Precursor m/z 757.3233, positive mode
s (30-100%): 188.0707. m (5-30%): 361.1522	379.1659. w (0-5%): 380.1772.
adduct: [2M+H]+
neutral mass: 378.1580
formula: C22H22N2O4
fragments: 379.1659 C22H23N2O4+; 188.0707 C11H10NO2+
rdbe: 13
name: (3S,4R)-1-[4-(2-oxopyrrolidin-1-yl)benzoyl]-4-phenylpyrrolidine-3-carboxylic acid
smiles: O=C(c1ccc(N2CCCC2=O)cc1)N1CC(C(=O)O)C(c2ccccc2)C1
instrument: Bruker timsTOF Pro 2
collision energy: 60 eV
ccs: 278.2
